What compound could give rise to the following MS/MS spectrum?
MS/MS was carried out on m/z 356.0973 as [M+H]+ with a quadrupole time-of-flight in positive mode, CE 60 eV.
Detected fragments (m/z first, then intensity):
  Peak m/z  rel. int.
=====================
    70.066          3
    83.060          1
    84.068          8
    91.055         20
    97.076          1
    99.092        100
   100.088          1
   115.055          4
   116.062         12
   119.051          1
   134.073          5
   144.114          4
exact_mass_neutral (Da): 355.0895. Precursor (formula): C15H23BrN3O2+. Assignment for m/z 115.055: C9H7+. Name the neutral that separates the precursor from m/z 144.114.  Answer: C9H9BrO. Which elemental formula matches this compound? C15H22BrN3O2. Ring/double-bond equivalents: 6. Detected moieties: amide; alcohol; tertiary amine; benzene ring; piperazine; aryl bromide. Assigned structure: CC(CO)(c1ccc(Br)cc1)N1CCN(CC(N)=O)CC1.
